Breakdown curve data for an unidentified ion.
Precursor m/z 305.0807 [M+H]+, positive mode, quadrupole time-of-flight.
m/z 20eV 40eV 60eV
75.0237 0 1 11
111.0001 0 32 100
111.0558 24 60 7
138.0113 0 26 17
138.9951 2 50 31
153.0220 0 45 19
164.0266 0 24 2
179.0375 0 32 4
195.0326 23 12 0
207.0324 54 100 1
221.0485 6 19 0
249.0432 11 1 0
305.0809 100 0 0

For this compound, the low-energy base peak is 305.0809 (C14H14ClN4O2+) and the high-energy base peak is 111.0001 (C6H4Cl+).
Q: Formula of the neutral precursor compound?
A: C14H13ClN4O2
Q: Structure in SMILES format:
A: Cc1noc(CCCc2nnc(-c3cccc(Cl)c3)o2)n1
